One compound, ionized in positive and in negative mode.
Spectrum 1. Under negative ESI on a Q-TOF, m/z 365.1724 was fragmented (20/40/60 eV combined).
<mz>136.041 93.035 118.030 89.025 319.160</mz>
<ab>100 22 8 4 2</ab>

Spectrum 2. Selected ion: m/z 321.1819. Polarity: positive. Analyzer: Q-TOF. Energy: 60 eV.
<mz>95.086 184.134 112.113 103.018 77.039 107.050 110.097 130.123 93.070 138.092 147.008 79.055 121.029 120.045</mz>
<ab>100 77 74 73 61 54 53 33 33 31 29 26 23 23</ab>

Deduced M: 320.1742 from 365.1724 as [M+HCOO]-, 320.1746 from 321.1819 as [M+H]+.
{"formula": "C17H24N2O4", "fragments": "from the [M+HCOO]- precursor, 136.041 C7H6NO2-, 118.030 C7H4NO-, 93.035 C6H5O-", "smiles": "C(CC(=O)N1CCCCC(CO)C1)Oc1ccc(C(N)=O)cc1"}
